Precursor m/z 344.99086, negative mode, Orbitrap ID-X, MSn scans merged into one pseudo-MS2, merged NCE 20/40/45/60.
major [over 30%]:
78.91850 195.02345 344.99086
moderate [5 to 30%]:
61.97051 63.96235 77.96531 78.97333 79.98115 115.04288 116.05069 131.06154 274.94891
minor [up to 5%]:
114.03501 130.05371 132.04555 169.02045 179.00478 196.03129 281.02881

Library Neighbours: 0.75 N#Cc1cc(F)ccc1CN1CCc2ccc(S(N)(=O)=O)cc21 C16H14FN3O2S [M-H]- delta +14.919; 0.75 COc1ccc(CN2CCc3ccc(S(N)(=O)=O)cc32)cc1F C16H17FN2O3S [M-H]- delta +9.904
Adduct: [M-H]-
Neutral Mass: 345.9987
Formula: C12H15BrN2O3S
Fragments: 195.02345 C8H7N2O2S-; 78.91850 Br-; 77.96531 NO2S-
Smiles: CC(C)C(=O)N1CCc2cc(Br)c(S(N)(=O)=O)cc21
